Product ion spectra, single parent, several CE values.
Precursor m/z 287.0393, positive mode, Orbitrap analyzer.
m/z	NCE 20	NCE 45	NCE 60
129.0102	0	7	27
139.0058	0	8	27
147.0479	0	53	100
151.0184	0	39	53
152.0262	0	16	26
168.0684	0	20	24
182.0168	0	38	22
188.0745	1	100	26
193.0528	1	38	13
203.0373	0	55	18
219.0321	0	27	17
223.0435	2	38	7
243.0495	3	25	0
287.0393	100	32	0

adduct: [M+H]+
formula: C12H9ClF2N2O2
smiles: Cc1nn(-c2ccccc2Cl)c(C(F)F)c1C(=O)O
